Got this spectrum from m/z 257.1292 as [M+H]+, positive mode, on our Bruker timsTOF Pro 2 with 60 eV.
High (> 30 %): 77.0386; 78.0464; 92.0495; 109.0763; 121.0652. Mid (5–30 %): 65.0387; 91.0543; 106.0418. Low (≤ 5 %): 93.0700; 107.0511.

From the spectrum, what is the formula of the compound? C15H16N2O2. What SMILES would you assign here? COc1ccc(CC(=O)Nc2cc(C)ccn2)cc1. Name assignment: 2-(4-methoxyphenyl)-N-(4-methylpyridin-2-yl)acetamide.
